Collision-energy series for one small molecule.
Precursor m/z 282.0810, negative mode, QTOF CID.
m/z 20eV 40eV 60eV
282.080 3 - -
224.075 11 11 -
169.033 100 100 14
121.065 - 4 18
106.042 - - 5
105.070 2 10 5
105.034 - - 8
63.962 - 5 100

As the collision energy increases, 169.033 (C8H9O2S-) gives way to 63.962 (O2S-) as the dominant ion.
{"adduct": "[M-H]-", "fragments": "224.075 C11H14NO2S-, 169.033 C8H9O2S-, 63.962 O2S-", "formula": "C13H17NO4S", "smiles": "C=CCN(CC(=O)O)S(=O)(=O)c1ccccc1CC"}
